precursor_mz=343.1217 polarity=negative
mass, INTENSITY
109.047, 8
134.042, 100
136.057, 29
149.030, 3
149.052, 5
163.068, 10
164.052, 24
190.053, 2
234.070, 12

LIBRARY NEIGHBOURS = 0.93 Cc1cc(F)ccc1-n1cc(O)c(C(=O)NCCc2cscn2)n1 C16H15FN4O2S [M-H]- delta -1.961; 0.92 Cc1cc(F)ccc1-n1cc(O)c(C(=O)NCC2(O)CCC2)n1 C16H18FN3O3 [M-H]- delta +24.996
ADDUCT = [M-H]-
NEUTRAL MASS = 344.1285
FORMULA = C17H17FN4O3
GROUPS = amide, benzene ring, pyrazole, aryl fluoride
SMILES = Cc1cc(F)ccc1-n1cc(O)c(C(=O)NCc2c(C)noc2C)n1
INSTRUMENT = Bruker timsTOF Pro 2
COLLISION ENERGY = 40 eV
CCS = 187.1
